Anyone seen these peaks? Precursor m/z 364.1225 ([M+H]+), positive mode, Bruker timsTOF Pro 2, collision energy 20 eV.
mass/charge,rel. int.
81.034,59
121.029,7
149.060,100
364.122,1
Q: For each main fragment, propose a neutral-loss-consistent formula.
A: 149.060 C9H9O2+; 121.029 C7H5O2+; 81.034 C5H5O+
Q: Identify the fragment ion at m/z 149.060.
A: C9H9O2+
Q: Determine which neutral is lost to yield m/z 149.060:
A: C9H13NO3S
Q: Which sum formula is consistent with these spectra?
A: C18H21NO5S
Q: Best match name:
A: N-(1,1-dioxo-1lambda6-thiolan-3-yl)-4-ethoxy-N-[(furan-2-yl)methyl]benzamide
Q: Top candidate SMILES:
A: CCOc1ccc(C(=O)N(Cc2ccco2)C2CCS(=O)(=O)C2)cc1
